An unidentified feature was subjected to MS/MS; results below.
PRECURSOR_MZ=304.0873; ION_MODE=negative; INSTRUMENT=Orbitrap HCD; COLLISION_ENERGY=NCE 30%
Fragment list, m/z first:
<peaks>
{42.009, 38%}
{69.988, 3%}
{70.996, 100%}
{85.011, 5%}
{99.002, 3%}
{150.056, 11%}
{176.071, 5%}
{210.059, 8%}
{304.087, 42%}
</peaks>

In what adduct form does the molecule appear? [M-H]-. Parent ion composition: C13H14N5O2S-. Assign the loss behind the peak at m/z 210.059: C3H2N4. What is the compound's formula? C13H15N5O2S. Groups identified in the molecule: amide, methoxy, thioether, benzene ring. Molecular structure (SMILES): COc1ccc(C(=O)N2CCSCC2c2nn[nH]n2)cc1.
